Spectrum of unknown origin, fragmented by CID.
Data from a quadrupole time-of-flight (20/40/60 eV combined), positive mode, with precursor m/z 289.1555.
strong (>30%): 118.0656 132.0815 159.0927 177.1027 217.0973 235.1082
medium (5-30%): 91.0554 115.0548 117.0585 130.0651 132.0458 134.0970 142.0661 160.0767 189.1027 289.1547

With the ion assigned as [M+H]+, the free molecule has mass 289.1555 - 1.0073 = 288.1482.
Got 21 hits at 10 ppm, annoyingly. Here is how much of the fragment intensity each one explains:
C9H20N8OS +0.5 ppm, 78%
C14H25O4P -2.9 ppm, 66%
C16H20N2O3 +2.9 ppm, 100%
C10H21N6O2P +6.5 ppm, 82%
C9H17FN8O2 +8.2 ppm, 97%
Rather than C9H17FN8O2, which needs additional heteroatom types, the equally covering C16H20N2O3 is selected (+2.9 ppm, RDBE 8).
Candidate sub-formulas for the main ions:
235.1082 C12H15N2O3+, loss of C4H6
217.0973 C12H13N2O2+, loss of C4H8O
189.1027 C11H13N2O+, loss of C5H8O2
177.1027 C10H13N2O+, loss of C6H8O2
160.0767 C10H10NO+, loss of C6H11NO2
159.0927 C10H11N2+, loss of C6H10O3
134.0970 C9H12N+, loss of C7H9NO3
132.0815 C9H10N+, loss of C7H11NO3
118.0656 C8H8N+, loss of C8H13NO3
Matched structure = 1-[2-(cyclopropylmethoxy)acetyl]-3-methyl-2,3,4,5-tetrahydro-1H-1,4-benzodiazepin-5-one, C16H20N2O3, CC1CN(C(=O)COCC2CC2)c2ccccc2C(=O)N1
